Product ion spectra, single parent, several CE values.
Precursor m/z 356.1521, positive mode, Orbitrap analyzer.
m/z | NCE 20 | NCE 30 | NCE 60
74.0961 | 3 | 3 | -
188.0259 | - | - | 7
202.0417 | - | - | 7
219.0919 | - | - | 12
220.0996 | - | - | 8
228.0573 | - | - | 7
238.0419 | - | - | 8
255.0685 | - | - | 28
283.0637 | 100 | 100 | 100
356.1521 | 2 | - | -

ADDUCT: [M+H]+
FORMULA: C20H22ClN3O
NAME: amodiaquine
SMILES: CCN(CC)Cc1cc(Nc2ccnc3cc(Cl)ccc23)ccc1O
